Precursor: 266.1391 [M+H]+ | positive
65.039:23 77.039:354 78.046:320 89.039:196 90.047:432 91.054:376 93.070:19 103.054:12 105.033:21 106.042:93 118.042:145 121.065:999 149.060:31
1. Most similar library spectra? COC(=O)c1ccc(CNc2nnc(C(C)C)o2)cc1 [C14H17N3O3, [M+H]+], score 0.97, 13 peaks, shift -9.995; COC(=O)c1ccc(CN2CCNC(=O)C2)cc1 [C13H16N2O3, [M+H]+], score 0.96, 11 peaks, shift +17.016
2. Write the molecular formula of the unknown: C14H19NO4
3. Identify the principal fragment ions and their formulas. 121.065 C8H9O+, 91.054 C7H7+, 90.047 C7H6+, 78.046 C6H6+, 77.039 C6H5+
4. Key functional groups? ester; amide; methoxy; benzene ring
5. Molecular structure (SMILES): CCOCC(=O)N(C)Cc1ccc(C(=O)OC)cc1
6. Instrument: Bruker timsTOF Pro 2
7. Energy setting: 60 eV
8. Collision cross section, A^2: 165.8
